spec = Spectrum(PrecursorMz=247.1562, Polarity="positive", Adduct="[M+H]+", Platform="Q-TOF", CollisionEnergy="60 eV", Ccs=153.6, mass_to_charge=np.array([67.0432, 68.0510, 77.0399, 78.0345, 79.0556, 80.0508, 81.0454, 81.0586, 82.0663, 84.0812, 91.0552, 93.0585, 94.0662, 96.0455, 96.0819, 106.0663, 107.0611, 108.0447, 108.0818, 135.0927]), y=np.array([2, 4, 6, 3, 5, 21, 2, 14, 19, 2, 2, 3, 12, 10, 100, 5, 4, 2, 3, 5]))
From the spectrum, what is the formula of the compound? C13H18N4O. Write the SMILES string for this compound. Cc1cc(CN2CCCC2Cn2cccn2)no1. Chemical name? 5-methyl-3-({2-[(1H-pyrazol-1-yl)methyl]pyrrolidin-1-yl}methyl)-1,2-oxazole.
